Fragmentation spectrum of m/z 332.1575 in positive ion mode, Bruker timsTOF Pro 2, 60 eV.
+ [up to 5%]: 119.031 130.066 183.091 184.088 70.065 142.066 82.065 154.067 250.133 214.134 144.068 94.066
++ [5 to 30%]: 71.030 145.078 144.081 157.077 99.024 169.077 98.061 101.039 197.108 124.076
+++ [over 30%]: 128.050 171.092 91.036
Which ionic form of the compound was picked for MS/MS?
[M+H]+
Anyone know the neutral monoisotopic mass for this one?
331.1496
Which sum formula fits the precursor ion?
C18H20F2N3O+
Peak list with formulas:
171.092 C8H12FN2O+, 169.077 C8H10FN2O+, 157.077 C7H10FN2O+, 128.050 C6H7FNO+, 99.024 C5H4FO+, 98.061 C5H8NO+, 91.036 C4H5F2+, 71.030 C4H4F+
Interpret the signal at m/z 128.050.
C6H7FNO+
The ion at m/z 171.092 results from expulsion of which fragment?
C10H8FN
Anyone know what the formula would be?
C18H19F2N3O
Unsaturation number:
10
Which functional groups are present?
amide; benzene ring; pyridine; piperazine
Which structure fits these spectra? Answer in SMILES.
O=C(C1CC(F)(F)C1)N1CCN(c2ccc3ccccc3n2)CC1
